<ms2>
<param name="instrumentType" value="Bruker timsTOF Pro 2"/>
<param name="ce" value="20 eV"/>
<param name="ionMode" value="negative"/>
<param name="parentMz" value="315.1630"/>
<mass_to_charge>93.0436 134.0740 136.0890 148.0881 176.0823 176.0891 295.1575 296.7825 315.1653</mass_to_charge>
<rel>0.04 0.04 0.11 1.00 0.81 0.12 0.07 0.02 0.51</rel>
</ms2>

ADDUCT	[M-H]-
FORMULA	C17H21FN4O
PRECURSOR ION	C17H20FN4O-
NEUTRAL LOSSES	FH (hydrogen fluoride) to 295.1575
SMILES	CN(Cc1ccccc1F)C(=O)CN1CCCC1c1ncc[nH]1
